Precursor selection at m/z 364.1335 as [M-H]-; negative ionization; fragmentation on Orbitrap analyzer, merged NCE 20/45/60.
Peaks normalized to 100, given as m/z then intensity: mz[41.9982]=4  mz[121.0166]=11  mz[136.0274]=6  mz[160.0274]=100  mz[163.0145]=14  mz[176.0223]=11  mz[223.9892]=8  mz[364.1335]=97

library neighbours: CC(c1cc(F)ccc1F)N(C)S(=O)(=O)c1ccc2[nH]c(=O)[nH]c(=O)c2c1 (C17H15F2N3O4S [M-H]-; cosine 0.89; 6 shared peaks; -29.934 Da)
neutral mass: 365.1409
formula: C17H23N3O4S
diagnostic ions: 41.9982 = cyanate
name: N-(1-cyclohexylethyl)-N-methyl-2,4-dioxo-1,2,3,4-tetrahydroquinazoline-6-sulfonamide
smiles: CC(C1CCCCC1)N(C)S(=O)(=O)c1ccc2[nH]c(=O)[nH]c(=O)c2c1
